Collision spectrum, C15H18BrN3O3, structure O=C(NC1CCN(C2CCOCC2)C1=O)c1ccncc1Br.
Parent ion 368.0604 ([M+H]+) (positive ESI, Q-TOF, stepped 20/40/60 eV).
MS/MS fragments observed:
strong (>30%): 368.061 [C15H19BrN3O3+]
medium (5-30%): 70.066 [C4H8N+] 83.050 [C5H7O+] 84.045 [C4H6NO+] 114.092 [C6H12NO+] 119.061 [C7H7N2+] 156.953 [C5H4BrN+] 157.960 [C5H5BrN+] 168.102 [C9H14NO2+] 182.956 [C6H4BrN2+] 183.940 [C6H3BrNO+] 226.982 [C8H8BrN2O+] 265.994 [C10H9BrN3O+] 284.003 [C10H11BrN3O2+] 350.051 [C15H17BrN3O2+]
Ion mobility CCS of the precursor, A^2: 187.1
